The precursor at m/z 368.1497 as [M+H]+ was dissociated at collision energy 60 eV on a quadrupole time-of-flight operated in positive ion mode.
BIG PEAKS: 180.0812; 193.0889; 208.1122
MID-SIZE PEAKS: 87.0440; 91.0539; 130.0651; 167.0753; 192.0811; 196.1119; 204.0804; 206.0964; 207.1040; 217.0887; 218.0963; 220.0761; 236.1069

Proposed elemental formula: C21H21NO5. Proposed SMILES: N1(C(=O)COC(=O)C2COCCO2)c2ccccc2CCc2ccccc21.
